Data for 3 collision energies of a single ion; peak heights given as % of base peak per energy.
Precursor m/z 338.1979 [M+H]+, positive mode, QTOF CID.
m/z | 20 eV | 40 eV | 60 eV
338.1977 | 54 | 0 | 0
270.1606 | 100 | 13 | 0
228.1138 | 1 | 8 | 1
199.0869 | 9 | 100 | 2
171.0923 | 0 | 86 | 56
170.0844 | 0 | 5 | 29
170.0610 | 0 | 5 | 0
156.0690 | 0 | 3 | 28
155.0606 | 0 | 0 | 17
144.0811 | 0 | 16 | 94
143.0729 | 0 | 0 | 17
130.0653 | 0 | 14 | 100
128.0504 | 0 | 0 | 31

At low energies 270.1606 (C16H20N3O+) dominates the spectrum; 130.0653 (C9H8N+) does so at high energies.
Question: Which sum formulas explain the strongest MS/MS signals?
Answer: 270.1606 C16H20N3O+; 199.0869 C12H11N2O+; 171.0923 C11H11N2+; 170.0844 C11H10N2+; 156.0690 C10H8N2+; 155.0606 C10H7N2+; 130.0653 C9H8N+; 128.0504 C9H6N+
Question: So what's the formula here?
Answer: C19H23N5O
Question: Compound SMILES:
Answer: CC(CNC(=O)c1cc(N(C)C)nc2ccccc12)Cn1ccnc1
